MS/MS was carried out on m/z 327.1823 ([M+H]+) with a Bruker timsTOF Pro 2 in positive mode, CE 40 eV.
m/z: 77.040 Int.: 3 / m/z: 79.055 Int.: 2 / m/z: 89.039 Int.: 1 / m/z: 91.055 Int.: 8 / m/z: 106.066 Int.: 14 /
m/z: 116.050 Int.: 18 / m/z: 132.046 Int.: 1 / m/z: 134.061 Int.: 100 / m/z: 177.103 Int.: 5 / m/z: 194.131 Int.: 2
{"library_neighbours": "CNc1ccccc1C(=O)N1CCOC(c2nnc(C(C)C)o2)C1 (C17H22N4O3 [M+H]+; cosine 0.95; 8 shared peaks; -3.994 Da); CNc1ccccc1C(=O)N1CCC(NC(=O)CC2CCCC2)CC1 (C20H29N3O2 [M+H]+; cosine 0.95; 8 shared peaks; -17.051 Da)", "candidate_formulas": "C13H25F3N4S (-0.5 ppm), C18H22N4O2 (+2.3 ppm), C16H32Cl2O2 (-8.9 ppm); 33 CHNOPSFCl formulas within 10 ppm", "formula": "C18H22N4O2", "smiles": "CNc1ccccc1C(=O)NCc1cccc(N2CCOCC2)n1"}
